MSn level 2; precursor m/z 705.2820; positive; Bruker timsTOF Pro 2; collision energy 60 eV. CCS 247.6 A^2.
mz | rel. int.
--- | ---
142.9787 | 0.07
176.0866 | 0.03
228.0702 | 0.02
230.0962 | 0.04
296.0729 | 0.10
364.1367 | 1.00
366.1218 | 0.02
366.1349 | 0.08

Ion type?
[2M+Na]+
Formula:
C17H24FNO3S
The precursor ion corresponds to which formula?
C34H48F2N2NaO6S2+
Index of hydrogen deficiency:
6
Tentative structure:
CC(C)(NC(=O)CCS(=O)(=O)C1CCCC1)c1cccc(F)c1
